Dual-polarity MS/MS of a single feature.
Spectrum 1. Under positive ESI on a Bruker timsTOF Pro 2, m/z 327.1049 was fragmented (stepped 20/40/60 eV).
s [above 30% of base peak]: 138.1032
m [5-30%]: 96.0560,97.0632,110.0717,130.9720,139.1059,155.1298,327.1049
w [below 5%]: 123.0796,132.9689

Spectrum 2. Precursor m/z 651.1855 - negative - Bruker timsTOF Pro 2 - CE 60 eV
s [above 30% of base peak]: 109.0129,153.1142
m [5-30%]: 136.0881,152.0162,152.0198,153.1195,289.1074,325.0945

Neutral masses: 326.0976 from 327.1049 as [M+H]+; 326.0964 from 651.1855 as [2M-H]-.
Formula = C14H19ClN4OS
Fragments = from the [M+H]+ precursor, 155.1298 C7H15N4+; 138.1032 C7H12N3+; 130.9720 C5H4ClS+; 96.0560 C4H6N3+
Smiles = Cc1nnc(C(NC(=O)CCc2ccc(Cl)s2)C(C)C)[nH]1
